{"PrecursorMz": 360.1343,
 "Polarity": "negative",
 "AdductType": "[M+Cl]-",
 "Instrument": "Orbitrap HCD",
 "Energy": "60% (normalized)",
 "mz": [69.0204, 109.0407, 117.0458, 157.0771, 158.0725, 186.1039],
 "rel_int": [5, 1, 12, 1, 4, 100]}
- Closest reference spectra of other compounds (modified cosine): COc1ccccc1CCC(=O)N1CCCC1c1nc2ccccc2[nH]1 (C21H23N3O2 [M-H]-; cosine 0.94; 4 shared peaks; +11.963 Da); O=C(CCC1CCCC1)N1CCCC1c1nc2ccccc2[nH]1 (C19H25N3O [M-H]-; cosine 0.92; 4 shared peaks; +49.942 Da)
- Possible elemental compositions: C12H24FN3O6 (0.0 ppm), C8H20F5N7O (-0.2 ppm), C16H19N7O (-0.6 ppm); 17 CHNOPSFCl formulas within 5 ppm
- What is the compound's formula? C16H19N7O
- Annotated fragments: 186.1039 C11H12N3-, 117.0458 C7H5N2-, 69.0204 CHN4-
- Compound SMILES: C1CC(c2nc3ccccc3[nH]2)N(C(=O)CCCn2cnnn2)C1
